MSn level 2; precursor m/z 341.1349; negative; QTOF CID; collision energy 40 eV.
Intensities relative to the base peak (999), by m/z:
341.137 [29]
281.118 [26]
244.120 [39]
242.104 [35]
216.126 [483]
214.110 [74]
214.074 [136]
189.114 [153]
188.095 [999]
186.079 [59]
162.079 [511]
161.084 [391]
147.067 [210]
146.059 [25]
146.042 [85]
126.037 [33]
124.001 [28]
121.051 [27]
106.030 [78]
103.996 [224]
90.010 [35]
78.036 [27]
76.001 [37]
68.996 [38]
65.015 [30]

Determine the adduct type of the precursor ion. [M-H]-
Which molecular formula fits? C14H17F3N6O
Enter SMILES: Cc1nc(N2CCCC2C(=O)NCC(F)(F)F)c2cnn(C)c2n1
